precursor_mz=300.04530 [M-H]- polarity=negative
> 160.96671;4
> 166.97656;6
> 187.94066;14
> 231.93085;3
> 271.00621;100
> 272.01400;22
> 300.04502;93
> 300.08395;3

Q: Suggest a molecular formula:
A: C13H16ClNO3S
Q: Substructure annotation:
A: phenol; benzene ring; morpholine; aryl chloride
Q: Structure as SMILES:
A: O1CCN(C(=S)c2cc(Cl)c(O)c(OCC)c2)CC1
Q: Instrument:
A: Orbitrap ID-X
Q: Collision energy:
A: NCE 20/30/60 merged
